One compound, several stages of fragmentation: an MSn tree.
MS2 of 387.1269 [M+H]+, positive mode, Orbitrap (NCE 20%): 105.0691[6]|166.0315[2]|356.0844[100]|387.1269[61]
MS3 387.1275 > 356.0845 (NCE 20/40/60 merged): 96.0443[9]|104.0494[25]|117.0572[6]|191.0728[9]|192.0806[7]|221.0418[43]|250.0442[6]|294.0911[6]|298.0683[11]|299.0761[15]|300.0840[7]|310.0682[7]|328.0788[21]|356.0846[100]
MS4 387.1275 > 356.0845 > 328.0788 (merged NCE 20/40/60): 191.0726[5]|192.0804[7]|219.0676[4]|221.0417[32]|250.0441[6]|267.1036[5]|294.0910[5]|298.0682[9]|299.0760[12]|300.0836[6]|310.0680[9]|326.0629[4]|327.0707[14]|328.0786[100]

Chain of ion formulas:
C22H19N4OS+ -(CH5N)-> C21H14N3OS+ -(N2)-> C21H14NOS+
FORMULA	C22H18N4OS
SMILES	c1cccnc1C=Cc1n[nH]c2cc(Sc3ccccc3C(=O)NC)ccc12
NAME	Axitinib
